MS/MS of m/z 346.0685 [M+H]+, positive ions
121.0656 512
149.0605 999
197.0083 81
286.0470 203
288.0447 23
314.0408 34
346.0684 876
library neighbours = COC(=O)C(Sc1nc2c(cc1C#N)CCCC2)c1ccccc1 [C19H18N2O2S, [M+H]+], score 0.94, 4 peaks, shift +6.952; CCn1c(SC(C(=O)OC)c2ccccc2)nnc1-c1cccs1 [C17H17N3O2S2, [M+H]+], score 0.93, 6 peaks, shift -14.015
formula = C16H15N3O2S2
groups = ester, methoxy, thioether, benzene ring, thiophene
smiles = c1cccc(C(Sc2nnc(-c3cccs3)n2C)C(=O)OC)c1
instrument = Bruker timsTOF Pro 2
collision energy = 20 eV
ccs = 172.3
